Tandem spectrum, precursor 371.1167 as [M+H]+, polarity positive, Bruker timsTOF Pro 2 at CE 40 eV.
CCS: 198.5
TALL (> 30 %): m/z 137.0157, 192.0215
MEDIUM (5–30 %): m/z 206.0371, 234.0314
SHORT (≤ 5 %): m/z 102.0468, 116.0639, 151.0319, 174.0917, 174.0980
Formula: C20H19ClN2O3
Smiles: COCc1ccc(NC(=O)CCc2ncc(-c3ccc(Cl)cc3)o2)cc1
